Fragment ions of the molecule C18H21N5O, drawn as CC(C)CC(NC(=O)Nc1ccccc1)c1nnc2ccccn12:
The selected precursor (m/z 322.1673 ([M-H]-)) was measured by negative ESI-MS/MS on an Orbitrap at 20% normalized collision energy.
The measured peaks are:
+++ (over 30%) at m/z 229.1097 [C12H13N4O-].
++ (5 to 30%) at m/z 92.0502 [C6H6N-] 118.0408 [C6H4N3-] 172.0392 [C8H4N4O-].
